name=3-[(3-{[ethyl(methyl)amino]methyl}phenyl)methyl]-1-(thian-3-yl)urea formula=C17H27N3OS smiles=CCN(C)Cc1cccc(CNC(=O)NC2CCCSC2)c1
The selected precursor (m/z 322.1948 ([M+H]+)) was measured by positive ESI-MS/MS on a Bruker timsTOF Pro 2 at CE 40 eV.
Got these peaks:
+++, above 30% of base peak:
101.042 [C5H9S+]
++, 5-30%:
99.027 [C5H7S+] / 120.082 [C8H10N+] / 146.061 [C9H8NO+] / 263.121 [C14H19N2OS+]
+, below 5%:
67.054 [C5H7+] / 84.081 [C5H10N+] / 105.070 [C8H9+] / 116.053 [C5H10NS+] / 137.042 / 163.087 [C9H11N2O+]
CCS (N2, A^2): 176.3
